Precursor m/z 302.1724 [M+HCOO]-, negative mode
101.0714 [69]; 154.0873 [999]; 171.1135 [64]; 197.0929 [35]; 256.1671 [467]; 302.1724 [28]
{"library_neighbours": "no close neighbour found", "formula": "C12H23N3O3", "fragments": "256.1671 C12H22N3O3-; 197.0929 C9H13N2O3-; 171.1135 C8H15N2O2-; 154.0873 C8H12NO2-; 101.0714 C4H9N2O-", "groups": "amide; urea", "smiles": "CC(C)NC(=O)NC(CC(N)=O)C1CCOCC1", "instrument": "Bruker timsTOF Pro 2", "collision_energy": "20 eV", "ccs": "172.4"}
